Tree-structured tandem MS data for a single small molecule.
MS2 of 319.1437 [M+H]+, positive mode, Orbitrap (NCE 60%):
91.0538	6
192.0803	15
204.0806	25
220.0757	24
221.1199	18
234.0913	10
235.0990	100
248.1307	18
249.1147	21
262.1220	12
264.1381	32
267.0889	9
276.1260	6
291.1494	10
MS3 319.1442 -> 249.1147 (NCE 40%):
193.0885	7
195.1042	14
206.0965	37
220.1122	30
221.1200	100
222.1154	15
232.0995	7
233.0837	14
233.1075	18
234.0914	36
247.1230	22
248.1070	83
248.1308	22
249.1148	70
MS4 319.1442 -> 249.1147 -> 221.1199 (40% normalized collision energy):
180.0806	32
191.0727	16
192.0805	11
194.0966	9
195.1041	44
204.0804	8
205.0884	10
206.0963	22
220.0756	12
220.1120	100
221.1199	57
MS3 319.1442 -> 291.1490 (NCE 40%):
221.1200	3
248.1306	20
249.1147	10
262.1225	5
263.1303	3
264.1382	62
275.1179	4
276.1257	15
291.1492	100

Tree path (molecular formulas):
C20H19N2O2+ -(CO)-> C19H19N2O+
Question: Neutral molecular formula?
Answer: C20H18N2O2
Question: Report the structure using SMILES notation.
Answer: c1(-c2cc(C(=O)NC3CC3)c3ccccc3n2)cccc(OC)c1
